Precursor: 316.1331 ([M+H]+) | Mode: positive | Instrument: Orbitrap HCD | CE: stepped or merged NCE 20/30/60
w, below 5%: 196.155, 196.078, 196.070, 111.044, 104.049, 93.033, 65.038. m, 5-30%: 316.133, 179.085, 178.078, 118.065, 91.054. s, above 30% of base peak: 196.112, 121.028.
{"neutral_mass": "315.1259", "precursor_ion": "C21H18NO2+", "fragments": "196.112 C14H14N+, 179.085 C14H11+, 178.078 C14H10+, 121.028 C7H5O2+, 91.054 C7H7+", "diagnostic_ions": "91.054 = benzyl/tropylium", "formula": "C21H17NO2", "rdbe": "14", "groups": "phenol, benzene ring", "smiles": "Oc1ccccc1C1=NC(c2ccccc2)C(c2ccccc2)O1"}
